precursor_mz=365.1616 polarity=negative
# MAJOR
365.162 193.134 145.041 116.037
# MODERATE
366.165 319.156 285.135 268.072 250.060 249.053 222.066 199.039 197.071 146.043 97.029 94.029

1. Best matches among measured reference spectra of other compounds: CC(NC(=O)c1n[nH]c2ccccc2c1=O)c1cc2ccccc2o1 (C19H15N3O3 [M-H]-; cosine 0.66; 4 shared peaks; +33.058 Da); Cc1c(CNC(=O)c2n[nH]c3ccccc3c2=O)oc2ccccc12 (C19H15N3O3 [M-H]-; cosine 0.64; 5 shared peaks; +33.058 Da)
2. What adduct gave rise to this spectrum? [M-H]-
3. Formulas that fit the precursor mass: C10H20F2N10O3 (+0.2 ppm), C20H22N4O3 (-0.9 ppm), C10H23ClF4N8 (+5.0 ppm), C12H26F4N4O2S (-6.5 ppm), C18H19FN8 (-7.6 ppm); 64 CHNOPSFCl formulas within 10 ppm
4. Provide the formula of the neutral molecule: C20H22N4O3
5. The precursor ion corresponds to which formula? C20H21N4O3-
6. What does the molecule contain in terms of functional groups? amide, tertiary amine, benzene ring, piperidine, furan
7. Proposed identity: N-[(furan-2-yl)methyl]-N-(1-methylpiperidin-4-yl)-4-oxo-1,4-dihydrocinnoline-3-carboxamide
8. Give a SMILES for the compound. CN1CCC(N(Cc2ccco2)C(=O)c2n[nH]c3ccccc3c2=O)CC1
9. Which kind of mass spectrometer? Bruker timsTOF Pro 2
10. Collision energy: 40 eV
11. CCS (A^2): 199.9
